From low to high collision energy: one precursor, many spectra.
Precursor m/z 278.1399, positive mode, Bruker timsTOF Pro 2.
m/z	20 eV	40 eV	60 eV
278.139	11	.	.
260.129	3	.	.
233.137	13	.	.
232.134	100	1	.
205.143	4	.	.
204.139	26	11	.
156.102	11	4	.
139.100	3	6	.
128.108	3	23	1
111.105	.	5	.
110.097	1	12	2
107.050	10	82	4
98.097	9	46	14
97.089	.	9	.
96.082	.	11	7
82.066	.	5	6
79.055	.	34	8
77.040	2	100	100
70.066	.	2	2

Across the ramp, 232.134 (C14H18NO2+) is the base peak at the low end and 77.040 (C6H5+) at the high end.
ADDUCT	[M+H]+
FORMULA	C15H19NO4
NAME	3-methyl-1-(2-phenoxyacetyl)piperidine-2-carboxylic acid
SMILES	CC1CCCN(C(=O)COc2ccccc2)C1C(=O)O
